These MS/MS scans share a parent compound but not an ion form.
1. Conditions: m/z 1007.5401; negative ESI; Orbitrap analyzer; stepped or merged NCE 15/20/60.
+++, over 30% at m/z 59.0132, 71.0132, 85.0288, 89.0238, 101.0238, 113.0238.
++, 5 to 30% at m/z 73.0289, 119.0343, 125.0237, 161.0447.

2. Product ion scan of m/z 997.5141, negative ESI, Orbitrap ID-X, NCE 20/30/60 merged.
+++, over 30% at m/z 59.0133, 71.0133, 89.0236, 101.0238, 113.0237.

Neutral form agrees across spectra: 962.5419 from 1007.5401 as [M+HCOO]-, 962.5447 from 997.5141 as [M+Cl]-.
1. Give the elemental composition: C48H82O19
2. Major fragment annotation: from the [M+Cl]- precursor, 101.0238 C4H5O3-; 71.0133 C3H3O2-; 59.0133 C2H3O2-
3. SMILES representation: CC(CCC(OC1OC(COC2OC(CO)C(O)C(O)C2O)C(O)C(O)C1OC1OC(CO)C(O)C(O)C1O)C(C)(C)O)C1CCC2(C)C3CC=C4C(CCC(O)C4(C)C)C3(C)C(O)CC12C
4. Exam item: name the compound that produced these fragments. Mogroside III A1
